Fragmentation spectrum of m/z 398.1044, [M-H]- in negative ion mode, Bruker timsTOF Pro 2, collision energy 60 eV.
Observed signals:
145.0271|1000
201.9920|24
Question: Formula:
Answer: C19H20F3NO3S
Question: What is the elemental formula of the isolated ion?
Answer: C19H19F3NO3S-
Question: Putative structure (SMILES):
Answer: CC(NS(=O)(=O)CCc1ccc2c(c1)CCO2)c1cccc(C(F)(F)F)c1
